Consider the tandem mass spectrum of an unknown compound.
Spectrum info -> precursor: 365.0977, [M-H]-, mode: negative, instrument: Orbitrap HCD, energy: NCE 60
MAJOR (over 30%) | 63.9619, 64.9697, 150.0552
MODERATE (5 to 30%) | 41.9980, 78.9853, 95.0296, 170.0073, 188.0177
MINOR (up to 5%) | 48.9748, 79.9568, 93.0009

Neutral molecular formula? C17H19FN2O4S. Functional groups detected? amide; methoxy; sulfonamide; benzene ring; aryl fluoride. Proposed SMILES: c1ccc(OC)cc1C(=O)NCCS(=O)(=O)NCc1ccc(F)cc1.
